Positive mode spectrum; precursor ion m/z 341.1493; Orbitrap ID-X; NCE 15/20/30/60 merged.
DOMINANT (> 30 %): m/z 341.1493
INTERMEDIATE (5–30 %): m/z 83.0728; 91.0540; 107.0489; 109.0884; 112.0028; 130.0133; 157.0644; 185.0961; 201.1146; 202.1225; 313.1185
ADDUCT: [M+H]+
PRECURSOR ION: C19H21N2O4+
FRAGMENTS: 313.1185 C17H17N2O4+; 202.1225 C13H16NO+; 201.1146 C13H15NO+; 185.0961 C13H13O+; 157.0644 C11H9O+; 112.0028 C4H2NO3+; 107.0489 C7H7O+; 83.0728 C5H9N+
NEUTRAL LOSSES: C2H4 (ethylene) to 313.1185
FORMULA: C19H20N2O4
RDBE: 11
GROUPS: amide, benzene ring, piperidine
SMILES: CCOc1nc(C(=O)N2CCCC3(C=Cc4ccccc4O3)C2)co1
